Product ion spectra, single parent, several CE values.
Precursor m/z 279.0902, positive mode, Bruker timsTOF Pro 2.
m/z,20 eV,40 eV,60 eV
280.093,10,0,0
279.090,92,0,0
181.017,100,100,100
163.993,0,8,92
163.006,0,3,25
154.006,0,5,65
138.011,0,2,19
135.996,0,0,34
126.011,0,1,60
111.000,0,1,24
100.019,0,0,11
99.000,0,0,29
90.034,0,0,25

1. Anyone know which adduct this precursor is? [M+H]+
2. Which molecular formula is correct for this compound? C14H15ClN2O2
3. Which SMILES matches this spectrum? c1cc(Cl)cc2ncn(CC3(O)CCCC3)c(=O)c12
4. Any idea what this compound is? 7-chloro-3-[(1-hydroxycyclopentyl)methyl]-3,4-dihydroquinazolin-4-one
